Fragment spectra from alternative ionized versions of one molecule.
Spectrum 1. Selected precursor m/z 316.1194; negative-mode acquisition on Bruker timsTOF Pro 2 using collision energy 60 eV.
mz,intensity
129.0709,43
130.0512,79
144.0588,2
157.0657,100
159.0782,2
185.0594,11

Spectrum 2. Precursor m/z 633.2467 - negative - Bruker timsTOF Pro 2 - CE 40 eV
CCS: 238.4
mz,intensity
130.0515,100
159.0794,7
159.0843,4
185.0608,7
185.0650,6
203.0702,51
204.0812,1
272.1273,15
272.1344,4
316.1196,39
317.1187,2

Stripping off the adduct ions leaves 317.1267 from 316.1194 as [M-H]-; 317.1270 from 633.2467 as [2M-H]-.
Identify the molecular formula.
C17H19NO5
Interpreted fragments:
from the [M-H]- precursor, 185.0594 C12H9O2-, 157.0657 C11H9O-, 130.0512 C5H8NO3-, 129.0709 C10H9-
What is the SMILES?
C1OCCN(C(=O)Cc2coc3c(C)c(C)ccc23)C1C(=O)O
